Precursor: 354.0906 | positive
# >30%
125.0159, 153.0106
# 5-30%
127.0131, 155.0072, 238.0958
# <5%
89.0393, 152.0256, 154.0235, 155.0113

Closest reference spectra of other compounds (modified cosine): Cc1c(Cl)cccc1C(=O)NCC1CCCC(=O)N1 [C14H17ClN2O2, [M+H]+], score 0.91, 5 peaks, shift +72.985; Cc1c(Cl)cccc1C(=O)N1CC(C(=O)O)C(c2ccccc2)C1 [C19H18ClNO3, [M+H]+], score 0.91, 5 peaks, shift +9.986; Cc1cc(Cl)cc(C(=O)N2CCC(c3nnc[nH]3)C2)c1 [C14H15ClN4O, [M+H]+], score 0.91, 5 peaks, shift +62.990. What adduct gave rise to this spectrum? [M+Na]+. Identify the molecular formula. C15H22ClNO3S. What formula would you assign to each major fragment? 153.0106 C8H6ClO+; 152.0256 C8H7ClN+; 125.0159 C7H6Cl+; 89.0393 C7H5+. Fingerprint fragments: 125.0159 = chlorobenzyl. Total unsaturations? 5. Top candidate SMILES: CCN(C(=O)c1ccc(Cl)cc1C)C(C)CS(=O)(=O)CC. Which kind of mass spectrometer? Bruker timsTOF Pro 2. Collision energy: 60 eV. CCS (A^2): 182.7.
